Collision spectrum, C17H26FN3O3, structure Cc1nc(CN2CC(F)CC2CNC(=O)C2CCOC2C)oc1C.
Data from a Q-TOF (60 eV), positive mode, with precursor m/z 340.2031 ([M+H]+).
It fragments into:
68.0496 4
69.0339 28
80.0498 4
82.0655 18
94.0655 25
102.0718 34
110.0604 100
111.0448 3
111.0923 8
114.0718 19
116.0869 4
131.0986 5
170.0984 3
Ion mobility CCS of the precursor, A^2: 174.8
